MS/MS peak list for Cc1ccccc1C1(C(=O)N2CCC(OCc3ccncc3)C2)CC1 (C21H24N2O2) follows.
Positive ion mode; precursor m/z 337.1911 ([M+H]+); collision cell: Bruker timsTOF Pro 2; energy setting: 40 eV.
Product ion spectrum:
HIGH (over 30%): [131.086 [C10H11+]]
MID (5 to 30%): [91.055 [C7H7+]; 92.051 [C6H6N+]; 116.062 [C9H8+]; 129.070 [C10H9+]; 309.197 [C20H25N2O+]]
LOW (up to 5%): [109.053 [C6H7NO+]; 115.054 [C9H7+]; 200.144 [C14H18N+]]
Collision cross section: 175.7
